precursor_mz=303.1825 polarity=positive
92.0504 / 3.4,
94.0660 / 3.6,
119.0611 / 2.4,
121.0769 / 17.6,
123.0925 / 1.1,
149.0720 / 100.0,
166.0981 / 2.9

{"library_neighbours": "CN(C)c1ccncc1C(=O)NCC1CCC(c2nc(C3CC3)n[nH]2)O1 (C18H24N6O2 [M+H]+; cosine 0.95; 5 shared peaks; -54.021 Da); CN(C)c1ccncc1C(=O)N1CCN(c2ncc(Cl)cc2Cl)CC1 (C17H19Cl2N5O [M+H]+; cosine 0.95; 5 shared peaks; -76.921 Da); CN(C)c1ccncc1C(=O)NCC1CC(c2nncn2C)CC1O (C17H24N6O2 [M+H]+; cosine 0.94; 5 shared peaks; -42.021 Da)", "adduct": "[M+H]+", "neutral_mass": "302.1743", "formula": "C16H22N4O2", "fragments": "149.0720 C8H9N2O+, 121.0769 C7H9N2+, 94.0660 C6H8N+, 92.0504 C6H6N+", "groups": "amide, lactam, pyridine", "smiles": "CN(C)c1ccncc1C(=O)NC1CCC(=O)NC1C1CC1", "instrument": "Bruker timsTOF Pro 2", "collision_energy": "40 eV", "ccs": "176.8"}
